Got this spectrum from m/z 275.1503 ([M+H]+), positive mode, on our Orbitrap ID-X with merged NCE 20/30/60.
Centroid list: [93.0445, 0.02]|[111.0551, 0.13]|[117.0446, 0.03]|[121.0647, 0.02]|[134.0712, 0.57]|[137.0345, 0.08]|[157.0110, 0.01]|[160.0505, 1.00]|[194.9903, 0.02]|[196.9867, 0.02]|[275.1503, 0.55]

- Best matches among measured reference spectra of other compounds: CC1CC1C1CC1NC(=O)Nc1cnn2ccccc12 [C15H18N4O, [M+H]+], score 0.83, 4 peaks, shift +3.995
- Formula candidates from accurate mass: C14H18N4O2 (+0.2 ppm), C14H26OS2 (+1.9 ppm), C9H21F3N4S (-3.2 ppm), C9H18F4N4O (+4.9 ppm); 8 CHNOPSFCl formulas within 5 ppm
- Formula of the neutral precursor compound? C14H18N4O2
- Ring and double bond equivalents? 8
- Structural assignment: c1cn2ccc(NC(=O)NC3(C)CCCOC3)cc2n1
